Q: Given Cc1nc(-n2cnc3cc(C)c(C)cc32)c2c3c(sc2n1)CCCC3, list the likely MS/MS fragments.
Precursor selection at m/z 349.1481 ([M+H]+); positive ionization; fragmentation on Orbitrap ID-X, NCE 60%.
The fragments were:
# Large (above 30% of base peak)
203.0635 [C11H11N2S+]
# Medium (5-30%)
147.0914 [C9H11N2+],176.0527,306.0933 [C17H14N4S+],321.1166 [C18H17N4S+],349.1474 [C20H21N4S+]
# Small (below 5%)
175.0322 [C9H7N2S+],178.0684
